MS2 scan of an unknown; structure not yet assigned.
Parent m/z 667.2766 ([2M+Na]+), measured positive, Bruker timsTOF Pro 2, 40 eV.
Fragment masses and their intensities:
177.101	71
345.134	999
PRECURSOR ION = C36H36N8NaO4+
FORMULA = C18H18N4O2
RDBE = 12
SMILES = c1ccc(-c2nc(C3CN(Cc4ccccn4)CCO3)no2)cc1
